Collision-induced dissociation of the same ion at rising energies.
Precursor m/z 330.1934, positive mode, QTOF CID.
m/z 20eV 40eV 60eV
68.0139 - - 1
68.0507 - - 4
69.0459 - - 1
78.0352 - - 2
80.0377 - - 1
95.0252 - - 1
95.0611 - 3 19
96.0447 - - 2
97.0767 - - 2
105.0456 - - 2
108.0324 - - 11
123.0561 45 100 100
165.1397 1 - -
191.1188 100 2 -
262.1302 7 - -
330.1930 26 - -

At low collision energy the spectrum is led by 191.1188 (C11H15N2O+); at high energy, 123.0561 (C6H7N2O+) takes over.
{"adduct": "[M+H]+", "fragments": "191.1188 C11H15N2O+; 123.0561 C6H7N2O+; 95.0611 C5H7N2+", "formula": "C17H23N5O2", "smiles": "CCc1c(C(=O)NCc2noc(C3CC3)n2)cnn1C1CCCC1"}
